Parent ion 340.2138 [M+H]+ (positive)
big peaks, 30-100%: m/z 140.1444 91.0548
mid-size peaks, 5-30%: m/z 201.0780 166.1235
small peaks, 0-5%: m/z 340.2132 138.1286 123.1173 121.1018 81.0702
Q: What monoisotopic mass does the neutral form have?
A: 339.2059
Q: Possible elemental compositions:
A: C19H25N5O (+1.8 ppm), C18H30ClN3O (-3.6 ppm), C12H30N5O4P (+8.8 ppm); 22 CHNOPSFCl formulas within 10 ppm
Q: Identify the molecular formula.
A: C19H25N5O
Q: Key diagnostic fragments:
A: 91.0548 = benzyl/tropylium
Q: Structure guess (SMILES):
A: O=C(Nc1ncn(Cc2ccccc2)n1)N1CCC2CCCCC2C1
Q: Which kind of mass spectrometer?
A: Bruker timsTOF Pro 2
Q: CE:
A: 40 eV
Q: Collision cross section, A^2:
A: 190.1
